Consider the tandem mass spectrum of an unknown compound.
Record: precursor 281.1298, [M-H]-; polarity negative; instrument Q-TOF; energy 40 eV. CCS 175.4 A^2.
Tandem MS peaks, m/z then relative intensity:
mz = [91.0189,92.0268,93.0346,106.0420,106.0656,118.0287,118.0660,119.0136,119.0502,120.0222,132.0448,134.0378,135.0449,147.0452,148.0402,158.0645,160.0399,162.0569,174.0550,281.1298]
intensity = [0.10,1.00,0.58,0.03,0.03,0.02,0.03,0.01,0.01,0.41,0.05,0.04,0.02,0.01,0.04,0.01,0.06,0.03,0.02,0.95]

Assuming [M-H]-, what neutral mass results? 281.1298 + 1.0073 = 282.1371 Da.
Of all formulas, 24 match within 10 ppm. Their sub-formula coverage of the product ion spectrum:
C17H18N2O2 +0.9 ppm, 100%
C7H16F2N8O2 +2.3 ppm, 96%
C14H19FN2O3 -3.2 ppm, 100%
Parsimony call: C17H18N2O2 (+0.9 ppm, RDBE 10) beats C14H19FN2O3, which covers the fragments equally but needs more heteroatom kinds.
Fragment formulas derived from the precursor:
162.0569 C9H8NO2-, loss of C8H9N
160.0399 C9H6NO2-, loss of C8H11N
148.0402 C8H6NO2-, loss of C9H11N
134.0378 C8H6O2-, loss of C9H11N2
132.0448 C8H6NO-, loss of C9H11NO
120.0222 C7H4O2-, loss of C10H13N2
93.0346 C6H5O-, loss of C11H12N2O
92.0268 C6H4O-, loss of C11H13N2O
91.0189 C6H3O-, loss of C11H14N2O
Fragment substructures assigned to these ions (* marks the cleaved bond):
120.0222 *C(=O)c1ccc(O)cc1
93.0346 *c1ccc(O)cc1
92.0268 *c1ccc(O)cc1
91.0189 *c1ccc(O)cc1
Compound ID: 4-(4-phenylpiperazine-1-carbonyl)phenol; molecular formula C17H18N2O2; SMILES O=C(c1ccc(O)cc1)N1CCN(c2ccccc2)CC1
